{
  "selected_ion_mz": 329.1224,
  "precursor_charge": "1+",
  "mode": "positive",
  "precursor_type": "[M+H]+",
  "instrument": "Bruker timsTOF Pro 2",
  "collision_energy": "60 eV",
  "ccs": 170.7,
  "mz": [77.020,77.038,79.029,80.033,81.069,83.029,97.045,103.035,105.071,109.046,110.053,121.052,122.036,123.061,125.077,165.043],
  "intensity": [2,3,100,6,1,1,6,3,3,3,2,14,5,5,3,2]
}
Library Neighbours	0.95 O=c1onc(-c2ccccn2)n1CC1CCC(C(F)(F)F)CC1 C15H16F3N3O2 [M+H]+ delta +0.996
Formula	C14H15F3N4O2
Fragments	123.061 C8H8F+; 97.045 C6H6F+; 79.029 C4H3N2+
Smiles	O=c1onc(-c2ncccn2)n1CC1CCC(C(F)(F)F)CC1
